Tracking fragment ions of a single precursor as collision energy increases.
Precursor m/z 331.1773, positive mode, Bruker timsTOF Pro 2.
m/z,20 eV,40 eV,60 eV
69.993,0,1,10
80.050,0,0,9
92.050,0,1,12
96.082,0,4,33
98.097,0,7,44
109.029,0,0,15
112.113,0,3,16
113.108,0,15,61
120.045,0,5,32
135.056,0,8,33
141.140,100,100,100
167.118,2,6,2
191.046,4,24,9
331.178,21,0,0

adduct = [M+H]+
fragments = 191.046 C9H7N2O3+, 141.140 C8H17N2+, 135.056 C7H7N2O+, 120.045 C7H6NO+, 113.108 C6H13N2+, 112.113 C7H14N+, 98.097 C6H12N+, 96.082 C6H10N+
formula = C17H22N4O3
smiles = Cc1occc1-c1cc(NC(=O)N2CCC3CCC(C2)N3C)no1
